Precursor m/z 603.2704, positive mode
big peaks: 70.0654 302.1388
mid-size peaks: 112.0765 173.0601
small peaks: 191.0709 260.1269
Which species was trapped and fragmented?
[2M+H]+
Deduce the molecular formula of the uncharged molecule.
C17H19NO4
What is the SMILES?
CC(=O)N1CCC(OC(=O)c2cc3cc(C)c(C)cc3o2)C1
Which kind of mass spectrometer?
Bruker timsTOF Pro 2
CE:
20/40/60 eV combined
CCS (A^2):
244.4
